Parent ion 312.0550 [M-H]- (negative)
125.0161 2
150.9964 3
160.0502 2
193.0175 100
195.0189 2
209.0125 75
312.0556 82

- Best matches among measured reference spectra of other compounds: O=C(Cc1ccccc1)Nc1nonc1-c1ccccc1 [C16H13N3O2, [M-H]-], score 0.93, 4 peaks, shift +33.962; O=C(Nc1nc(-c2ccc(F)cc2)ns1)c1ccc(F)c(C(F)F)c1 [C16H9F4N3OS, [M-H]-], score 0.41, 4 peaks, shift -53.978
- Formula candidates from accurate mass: C16H12ClN3O2 (+1.5 ppm), C12H13FN3O4P (-1.6 ppm), C9H14F3N5S2 (-6.4 ppm), C9H6F3N9O (-7.9 ppm); 63 CHNOPSFCl formulas within 10 ppm
- Best-fit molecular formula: C16H12ClN3O2
- Which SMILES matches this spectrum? O=C(Cc1ccc(Cl)cc1)Nc1nonc1-c1ccccc1
- Instrument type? Bruker timsTOF Pro 2
- Collision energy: 20 eV
- Collision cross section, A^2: 169.2
